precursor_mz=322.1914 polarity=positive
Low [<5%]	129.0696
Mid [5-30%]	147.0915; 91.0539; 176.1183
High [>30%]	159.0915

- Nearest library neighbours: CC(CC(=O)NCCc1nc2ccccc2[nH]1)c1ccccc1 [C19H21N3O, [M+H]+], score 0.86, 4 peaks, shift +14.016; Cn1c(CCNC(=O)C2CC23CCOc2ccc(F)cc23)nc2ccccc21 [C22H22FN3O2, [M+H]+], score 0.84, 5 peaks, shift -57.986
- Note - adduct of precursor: [M+H]+
- Monoisotopic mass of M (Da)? 321.1841
- Formula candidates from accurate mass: C20H23N3O (0.0 ppm), C12H25ClFN7 (-0.9 ppm), C17H24FN3O2 (-3.5 ppm), C13H20FN9 (+4.8 ppm); 8 CHNOPSFCl formulas within 5 ppm
- Molecular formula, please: C20H23N3O
- Peak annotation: 176.1183 C10H14N3+, 159.0915 C10H11N2+, 147.0915 C9H11N2+, 129.0696 C10H9+, 91.0539 C7H7+
- Which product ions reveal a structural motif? 91.0539 = benzyl/tropylium
- Enter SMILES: Cc1cccn2cc(CCNC(=O)CCCc3ccccc3)nc12
- Which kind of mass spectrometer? Orbitrap ID-X
- CE: 60% (normalized)
